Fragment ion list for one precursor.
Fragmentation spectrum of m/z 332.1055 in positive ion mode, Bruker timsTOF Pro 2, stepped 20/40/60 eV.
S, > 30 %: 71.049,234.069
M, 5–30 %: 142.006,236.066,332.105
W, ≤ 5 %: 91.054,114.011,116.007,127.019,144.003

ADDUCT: [M+H]+
FORMULA: C18H18ClNO3
SMILES: c1cc(Oc2cccc(C)c2)c(NC(=O)C2CCCO2)cc1Cl
